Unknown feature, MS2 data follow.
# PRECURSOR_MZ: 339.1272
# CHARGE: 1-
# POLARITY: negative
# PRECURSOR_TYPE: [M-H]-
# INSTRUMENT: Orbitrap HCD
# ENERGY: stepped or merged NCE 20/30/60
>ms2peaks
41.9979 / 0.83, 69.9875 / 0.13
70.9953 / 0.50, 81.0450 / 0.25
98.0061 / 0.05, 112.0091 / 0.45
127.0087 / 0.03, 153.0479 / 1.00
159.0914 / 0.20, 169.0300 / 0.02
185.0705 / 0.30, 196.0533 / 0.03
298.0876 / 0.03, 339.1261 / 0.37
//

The [M-H]- assignment implies a neutral mass of 339.1272 + 1.0073 = 340.1345 Da.
Mass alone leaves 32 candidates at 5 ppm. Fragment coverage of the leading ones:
C11H25N4O4PS +3.1 ppm, 86%
C18H20N4OS -3.8 ppm, 100%
C10H21FN6O4S +4.6 ppm, 94%
The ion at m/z 159.0914 discriminates the candidates: C18H20N4OS gives C10H11N2-, while C10H21FN6O4S offers no subformula.
Formula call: C18H20N4OS | -3.8 ppm | RDBE 11
What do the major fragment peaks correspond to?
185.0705 C11H9N2O-, loss of C7H10N2S
159.0914 C10H11N2-, loss of C8H8N2OS
153.0479 C7H9N2S-, loss of C11H10N2O
112.0091 C4H4N2S-, loss of C14H15N2O
98.0061 C4H4NS-, loss of C14H15N3O
41.9979 CNO-, loss of C17H19N3S; cyanate
Substructures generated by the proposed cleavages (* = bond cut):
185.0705 *C(=O)NCCc1c[nH]c2ccccc12
159.0914 *NCCc1c[nH]c2ccccc12
153.0479 *c1sc(NC2CC2)nc1C
112.0091 *Nc1nc(C)c(*)s1
The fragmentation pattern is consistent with Cc1nc(NC2CC2)sc1C(=O)NCCc1c[nH]c2ccccc12, formula C18H20N4OS.
